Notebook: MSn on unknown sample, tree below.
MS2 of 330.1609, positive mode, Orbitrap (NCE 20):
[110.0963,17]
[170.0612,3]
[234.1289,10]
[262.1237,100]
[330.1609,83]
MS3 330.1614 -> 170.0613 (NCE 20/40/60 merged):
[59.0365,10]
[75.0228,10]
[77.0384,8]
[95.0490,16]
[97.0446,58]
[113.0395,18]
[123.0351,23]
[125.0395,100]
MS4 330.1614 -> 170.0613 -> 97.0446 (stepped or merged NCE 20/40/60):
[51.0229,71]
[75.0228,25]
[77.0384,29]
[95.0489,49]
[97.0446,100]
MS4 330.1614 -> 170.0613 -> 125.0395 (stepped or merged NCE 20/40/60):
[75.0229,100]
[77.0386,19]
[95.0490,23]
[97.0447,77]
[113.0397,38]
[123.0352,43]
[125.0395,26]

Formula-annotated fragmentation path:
C18H21FN3O2+ -(C10H12N2)-> C8H9FNO2+ -(C2H3NO2)-> C6H6F+
C18H21FN3O2+ -(C10H12N2)-> C8H9FNO2+ -(CH3NO)-> C7H6FO+
ADDUCT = [M+H]+
FORMULA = C18H20FN3O2
SMILES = O=C(COc1ccccc1F)N1C2CCC1CC(n1cccn1)C2
